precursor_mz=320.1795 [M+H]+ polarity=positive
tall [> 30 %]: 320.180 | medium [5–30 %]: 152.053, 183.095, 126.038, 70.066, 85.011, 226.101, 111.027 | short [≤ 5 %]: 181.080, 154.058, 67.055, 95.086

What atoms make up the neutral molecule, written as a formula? C17H25N3OS. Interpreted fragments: 226.101 C10H16N3OS+; 183.095 C9H15N2S+; 152.053 C8H10NS+; 126.038 C6H8NS+; 70.066 C4H8N+. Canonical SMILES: Cc1nc2c(s1)C(N(C)C(=O)NC(C1CC1)C1CC1)CCC2. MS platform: Bruker timsTOF Pro 2. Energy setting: stepped 20/40/60 eV. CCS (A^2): 180.9.
